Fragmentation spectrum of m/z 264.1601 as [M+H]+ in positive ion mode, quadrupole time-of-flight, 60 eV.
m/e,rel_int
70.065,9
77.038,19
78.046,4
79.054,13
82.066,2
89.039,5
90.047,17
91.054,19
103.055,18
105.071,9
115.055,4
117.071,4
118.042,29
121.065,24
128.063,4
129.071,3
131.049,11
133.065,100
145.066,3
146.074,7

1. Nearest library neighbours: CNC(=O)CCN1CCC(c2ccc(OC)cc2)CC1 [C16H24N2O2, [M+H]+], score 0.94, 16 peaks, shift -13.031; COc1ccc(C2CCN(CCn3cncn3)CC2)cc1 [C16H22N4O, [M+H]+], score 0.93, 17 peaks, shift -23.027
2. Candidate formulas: C8H21N7OS (0.0 ppm), C15H21NO3 (+2.6 ppm), C13H18FN5 (-6.8 ppm); 8 CHNOPSFCl formulas within 10 ppm
3. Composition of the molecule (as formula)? C15H21NO3
4. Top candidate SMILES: COc1ccc(C2CCN(CCC(=O)O)CC2)cc1
5. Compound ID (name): 3-[4-(4-methoxyphenyl)piperidin-1-yl]propanoic acid
